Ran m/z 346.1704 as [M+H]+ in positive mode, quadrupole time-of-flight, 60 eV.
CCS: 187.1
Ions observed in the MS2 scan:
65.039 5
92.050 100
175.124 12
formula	C17H23N5OS
smiles	CCCc1nnc(NC(=O)C2CCCCN2Cc2cccnc2)s1
name	N-(5-propyl-1,3,4-thiadiazol-2-yl)-1-[(pyridin-3-yl)methyl]piperidine-2-carboxamide
